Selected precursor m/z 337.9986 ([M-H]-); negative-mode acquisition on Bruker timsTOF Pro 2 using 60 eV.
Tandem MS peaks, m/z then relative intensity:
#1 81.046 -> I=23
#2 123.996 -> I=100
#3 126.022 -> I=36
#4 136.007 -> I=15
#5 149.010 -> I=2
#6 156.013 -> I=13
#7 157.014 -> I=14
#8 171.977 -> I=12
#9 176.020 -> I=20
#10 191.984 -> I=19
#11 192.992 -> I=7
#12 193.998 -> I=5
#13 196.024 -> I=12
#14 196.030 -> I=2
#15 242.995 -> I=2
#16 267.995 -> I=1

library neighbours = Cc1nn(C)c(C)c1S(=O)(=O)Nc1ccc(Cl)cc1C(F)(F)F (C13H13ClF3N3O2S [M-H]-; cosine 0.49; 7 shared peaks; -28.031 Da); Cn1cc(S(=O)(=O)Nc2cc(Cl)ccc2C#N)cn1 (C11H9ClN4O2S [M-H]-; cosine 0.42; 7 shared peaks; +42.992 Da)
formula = C11H9ClF3N3O2S
precursor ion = C11H8ClF3N3O2S-
groups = aniline nitrogen; sulfonamide; benzene ring; pyrazole; trifluoromethyl; aryl chloride
smiles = FC(F)(F)c1cc(Cl)ccc1NS(=O)(=O)c1cnn(C)c1
name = N-[4-chloro-2-(trifluoromethyl)phenyl]-1-methyl-1H-pyrazole-4-sulfonamide
